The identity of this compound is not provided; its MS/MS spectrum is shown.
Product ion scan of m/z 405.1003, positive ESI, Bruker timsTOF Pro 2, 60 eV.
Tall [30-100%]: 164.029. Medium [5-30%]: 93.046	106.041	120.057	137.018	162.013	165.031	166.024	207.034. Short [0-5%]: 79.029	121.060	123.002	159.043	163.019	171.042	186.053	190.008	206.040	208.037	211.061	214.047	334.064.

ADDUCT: [M+H]+
PRECURSOR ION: C19H16F3N4OS+
FORMULA: C19H15F3N4OS
RDBE: 13
SMILES: O=C(NC1(c2cccc(C(F)(F)F)c2)CCC1)c1cnc(-c2ncccn2)s1
